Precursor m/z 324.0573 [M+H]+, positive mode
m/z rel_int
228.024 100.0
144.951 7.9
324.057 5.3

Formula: C14H14ClN3O2S
Major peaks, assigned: 228.024 C10H11ClNOS+; 144.951 C5H2ClOS+
Annotated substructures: amide, piperidine, thiophene, aryl chloride
Deduced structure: O=C(c1ccc(Cl)s1)N1CCCC(Oc2cnccn2)C1
Instrument: Orbitrap ID-X
Collision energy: NCE 15
